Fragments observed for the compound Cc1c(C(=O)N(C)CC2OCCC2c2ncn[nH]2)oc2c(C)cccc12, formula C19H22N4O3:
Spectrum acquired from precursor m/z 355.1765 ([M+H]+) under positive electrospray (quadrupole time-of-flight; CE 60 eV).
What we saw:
91.055,24 110.072,9 115.055,59 117.070,52 122.072,15 128.063,8 152.082,7 173.060,100
